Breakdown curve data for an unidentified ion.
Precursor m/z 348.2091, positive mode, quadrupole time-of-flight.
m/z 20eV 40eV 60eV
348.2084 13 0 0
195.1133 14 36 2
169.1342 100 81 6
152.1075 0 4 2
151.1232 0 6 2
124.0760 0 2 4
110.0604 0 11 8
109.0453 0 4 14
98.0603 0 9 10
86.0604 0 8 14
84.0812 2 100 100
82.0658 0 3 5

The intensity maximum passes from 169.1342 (C9H17N2O+) at low energy to 84.0812 (C5H10N+) at high energy.
1. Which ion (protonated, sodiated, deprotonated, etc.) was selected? [M+H]+
2. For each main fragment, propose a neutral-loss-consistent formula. 195.1133 C10H15N2O2+; 169.1342 C9H17N2O+; 110.0604 C6H8NO+; 109.0453 C7H6F+; 86.0604 C4H8NO+; 84.0812 C5H10N+
3. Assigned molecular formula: C19H26FN3O2
4. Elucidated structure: CC(Cc1ccccc1F)NC(=O)N1CCCC(N2CCCC2=O)C1
